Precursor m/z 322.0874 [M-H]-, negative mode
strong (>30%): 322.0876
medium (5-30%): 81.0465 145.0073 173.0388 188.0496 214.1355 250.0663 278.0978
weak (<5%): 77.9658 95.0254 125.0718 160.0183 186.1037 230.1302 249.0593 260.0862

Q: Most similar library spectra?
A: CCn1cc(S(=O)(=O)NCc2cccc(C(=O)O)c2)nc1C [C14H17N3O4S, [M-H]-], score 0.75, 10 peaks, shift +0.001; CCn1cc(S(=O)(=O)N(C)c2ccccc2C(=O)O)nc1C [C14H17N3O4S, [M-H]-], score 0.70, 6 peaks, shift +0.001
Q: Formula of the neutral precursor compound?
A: C14H17N3O4S
Q: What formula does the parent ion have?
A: C14H16N3O4S-
Q: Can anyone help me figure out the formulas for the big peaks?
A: 278.0978 C13H16N3O2S-, 250.0663 C11H12N3O2S-, 188.0496 C6H10N3O2S-, 173.0388 C6H9N2O2S-, 160.0183 C4H6N3O2S-, 145.0073 C4H5N2O2S-, 81.0465 C4H5N2-
Q: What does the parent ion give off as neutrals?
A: CO2 (carbon dioxide) to 278.0978
Q: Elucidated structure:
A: c1(S(=O)(=O)NCc2ccc(C(=O)O)cc2)cn(CC)c(C)n1
Q: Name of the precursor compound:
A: 4-[(1-ethyl-2-methyl-1H-imidazole-4-sulfonamido)methyl]benzoic acid
Q: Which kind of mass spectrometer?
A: Bruker timsTOF Pro 2
Q: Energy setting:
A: 20/40/60 eV combined
Q: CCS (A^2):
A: 168.7
